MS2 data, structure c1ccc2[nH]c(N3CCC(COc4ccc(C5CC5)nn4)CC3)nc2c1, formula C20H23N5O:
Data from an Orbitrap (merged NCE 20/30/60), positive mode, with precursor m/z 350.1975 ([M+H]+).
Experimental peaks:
small peaks	160.087 [C9H10N3+] 200.118 [C12H14N3+]
mid-size peaks	134.071 [C7H8N3+] 146.071 [C8H8N3+] 186.102 [C11H12N3+] 254.165
big peaks	214.134 [C13H16N3+] 350.197 [C20H24N5O+]
